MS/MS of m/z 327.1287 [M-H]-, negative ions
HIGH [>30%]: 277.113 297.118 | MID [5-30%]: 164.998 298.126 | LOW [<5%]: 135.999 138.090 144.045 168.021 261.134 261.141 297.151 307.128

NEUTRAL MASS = 328.1354
FORMULA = C16H22ClFN2O2
FRAGMENTS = 298.126 C15H20ClFN2O-, 297.118 C15H19ClFN2O-, 164.998 C8H4ClNO-
SMILES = CN1CCC(CC(=O)NC(CO)c2cccc(Cl)c2F)CC1
INSTRUMENT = Bruker timsTOF Pro 2
COLLISION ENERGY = 20 eV
CCS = 181.8
